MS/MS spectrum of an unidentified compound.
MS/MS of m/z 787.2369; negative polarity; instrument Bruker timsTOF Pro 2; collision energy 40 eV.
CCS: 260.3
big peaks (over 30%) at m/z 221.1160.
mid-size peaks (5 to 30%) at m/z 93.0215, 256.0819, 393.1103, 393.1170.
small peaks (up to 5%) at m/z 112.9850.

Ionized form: [2M-H]-. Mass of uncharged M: 394.1223. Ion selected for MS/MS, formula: C32H37F2N12O6S2-. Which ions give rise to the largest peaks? 221.1160 C9H13N6O-. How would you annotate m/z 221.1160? C9H13N6O-. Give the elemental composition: C16H19FN6O3S. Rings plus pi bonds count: 10. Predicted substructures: sulfonamide; benzene ring; aryl fluoride. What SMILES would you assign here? CC(C)CC(NS(=O)(=O)Cc1ccccc1F)c1nc(-c2nnc[nH]2)no1.
